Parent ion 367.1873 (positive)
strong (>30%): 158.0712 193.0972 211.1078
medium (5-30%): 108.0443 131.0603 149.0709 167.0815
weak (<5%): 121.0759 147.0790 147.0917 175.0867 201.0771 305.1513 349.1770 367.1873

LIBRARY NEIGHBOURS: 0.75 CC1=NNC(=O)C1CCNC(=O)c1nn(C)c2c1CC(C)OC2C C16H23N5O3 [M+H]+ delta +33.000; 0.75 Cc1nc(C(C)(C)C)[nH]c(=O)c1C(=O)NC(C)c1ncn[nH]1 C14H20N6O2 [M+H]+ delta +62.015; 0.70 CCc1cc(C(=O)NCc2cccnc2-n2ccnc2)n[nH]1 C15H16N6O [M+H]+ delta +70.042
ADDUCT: [M+H]+
FORMULA: C19H22N6O2
FRAGMENTS: 349.1770 C19H21N6O+; 193.0972 C10H13N2O2+; 175.0867 C10H11N2O+; 167.0815 C8H11N2O2+; 158.0712 C9H8N3+; 149.0709 C8H9N2O+; 131.0603 C8H7N2+; 108.0443 C6H6NO+
SMILES: CC1Cc2c(C(=O)NCc3cccnc3-n3ccnc3)nn(C)c2C(C)O1
INSTRUMENT: Orbitrap ID-X
COLLISION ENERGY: NCE 45%
